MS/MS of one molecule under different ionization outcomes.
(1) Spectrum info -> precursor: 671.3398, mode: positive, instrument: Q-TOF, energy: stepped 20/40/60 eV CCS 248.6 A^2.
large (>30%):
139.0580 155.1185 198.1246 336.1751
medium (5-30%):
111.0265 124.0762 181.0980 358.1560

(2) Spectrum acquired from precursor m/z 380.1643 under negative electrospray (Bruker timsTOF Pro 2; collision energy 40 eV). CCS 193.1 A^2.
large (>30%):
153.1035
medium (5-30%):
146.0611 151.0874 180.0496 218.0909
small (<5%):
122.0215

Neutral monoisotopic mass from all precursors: 335.1663 from 671.3398 as [2M+H]+, 335.1661 from 380.1643 as [M+HCOO]-.
Formula: C17H25N3O2S
Fragments: from the [M+HCOO]- precursor, 180.0496 C9H10NOS-, 153.1035 C8H13N2O-, 151.0874 C8H11N2O-
Smiles: CCC(NC(=O)N1CCCC2C(=O)N(C)CC21)c1csc(C)c1
Name: (4aR,7aS)-6-methyl-N-[1-(5-methylthiophen-3-yl)propyl]-5-oxo-octahydro-1H-pyrrolo[3,4-b]pyridine-1-carboxamide
